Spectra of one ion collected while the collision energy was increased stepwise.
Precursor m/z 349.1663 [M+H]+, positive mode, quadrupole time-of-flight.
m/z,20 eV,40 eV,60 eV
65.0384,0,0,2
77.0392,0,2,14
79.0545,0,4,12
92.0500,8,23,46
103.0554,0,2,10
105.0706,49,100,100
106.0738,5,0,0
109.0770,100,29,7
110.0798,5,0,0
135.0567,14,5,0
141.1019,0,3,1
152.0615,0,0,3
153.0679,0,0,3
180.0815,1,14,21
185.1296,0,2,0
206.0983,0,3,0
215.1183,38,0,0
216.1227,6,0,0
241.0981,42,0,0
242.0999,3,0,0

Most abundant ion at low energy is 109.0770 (C6H9N2+); at high energy it is 105.0706 (C8H9+).
Which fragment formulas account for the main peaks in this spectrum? 241.0981 C14H13N2O2+, 215.1183 C13H15N2O+, 180.0815 C13H10N+, 135.0567 C7H7N2O+, 109.0770 C6H9N2+, 105.0706 C8H9+, 92.0500 C6H6N+, 79.0545 C6H7+. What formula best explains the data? C20H20N4O2. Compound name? 3-{1-[(4-methylphenyl)methyl]-2-oxo-1,2-dihydropyridin-3-yl}-1-[(pyridin-2-yl)methyl]urea. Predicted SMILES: Cc1ccc(Cn2cccc(NC(=O)NCc3ccccn3)c2=O)cc1.
